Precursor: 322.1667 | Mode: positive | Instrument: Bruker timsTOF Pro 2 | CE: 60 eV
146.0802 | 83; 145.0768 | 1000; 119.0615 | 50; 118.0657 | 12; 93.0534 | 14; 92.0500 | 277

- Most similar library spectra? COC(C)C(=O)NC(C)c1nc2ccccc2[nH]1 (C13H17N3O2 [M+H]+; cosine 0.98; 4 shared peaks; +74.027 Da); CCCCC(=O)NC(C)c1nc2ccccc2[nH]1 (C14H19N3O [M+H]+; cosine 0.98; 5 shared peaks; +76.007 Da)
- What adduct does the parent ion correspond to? [M+H]+
- Formulas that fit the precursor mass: C18H19N5O (+1.4 ppm), C16H24N3O2P (-3.7 ppm), C13H19F4N5 (+5.5 ppm), C16H29Cl2NO (-10.0 ppm); 28 CHNOPSFCl formulas within 10 ppm
- Formula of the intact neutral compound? C18H19N5O
- Which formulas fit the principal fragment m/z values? 145.0768 C9H9N2+; 119.0615 C7H7N2+
- Functional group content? nitrile; benzene ring; imidazole
- Please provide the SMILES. CCc1nn(CCc2nc3ccccc3[nH]2)c(=O)c(C#N)c1CC
